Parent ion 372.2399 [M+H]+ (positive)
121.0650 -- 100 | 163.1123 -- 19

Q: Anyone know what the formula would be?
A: C20H29N5O2
Q: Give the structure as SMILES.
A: CCCOc1ccc(CNC(=O)N2CCCC(Cn3ccnn3)C2)c(C)c1
Q: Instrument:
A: Bruker timsTOF Pro 2
Q: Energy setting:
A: 40 eV
Q: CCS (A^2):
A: 199.9
